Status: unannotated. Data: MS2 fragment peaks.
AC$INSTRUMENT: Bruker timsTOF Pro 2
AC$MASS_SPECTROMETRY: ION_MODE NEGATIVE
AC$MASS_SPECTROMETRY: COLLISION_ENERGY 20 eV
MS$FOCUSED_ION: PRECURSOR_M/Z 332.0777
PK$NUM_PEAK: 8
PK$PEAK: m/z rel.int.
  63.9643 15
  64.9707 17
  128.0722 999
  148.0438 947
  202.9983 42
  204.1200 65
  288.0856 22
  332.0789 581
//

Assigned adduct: [M-H]-. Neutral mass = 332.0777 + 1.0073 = 333.0850 Da.
Mass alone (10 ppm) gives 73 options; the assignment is C14H17F2NO4S, error +1.0 ppm, RDBE 6.
Taking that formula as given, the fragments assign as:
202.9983 C8H5F2O2S-, loss of C6H11NO2
148.0438 C5H10NO2S-, loss of C9H6F2O2
128.0722 C6H10NO2-, loss of C8H6F2O2S
Fragment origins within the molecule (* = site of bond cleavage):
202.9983 *S(=O)(=O)CCc1c(F)cccc1F
148.0438 *C1CCCN(S(*)(=O)=O)C1
128.0722 *N1CCCC(C(=O)O)C1
With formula C14H17F2NO4S, the structure that explains the spectrum is O=C(O)C1CCCN(S(=O)(=O)CCc2c(F)cccc2F)C1.
